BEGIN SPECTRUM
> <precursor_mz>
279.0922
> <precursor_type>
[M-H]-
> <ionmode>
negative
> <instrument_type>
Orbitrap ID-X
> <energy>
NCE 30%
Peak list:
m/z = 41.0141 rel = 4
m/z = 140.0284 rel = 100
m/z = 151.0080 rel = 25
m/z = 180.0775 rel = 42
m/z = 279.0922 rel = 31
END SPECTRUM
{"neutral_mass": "280.0994", "precursor_ion": "C12H15N4O2S-", "fragments": "151.0080 C5H3N4S-, 140.0284 C5H6N3S-, 41.0141 CHN2-", "formula": "C12H16N4O2S", "rdbe": "7", "groups": "alcohol, urea, piperidine", "smiles": "O=C(Nc1nc(C2CC2)ns1)N1CCC2(O)CC2C1"}
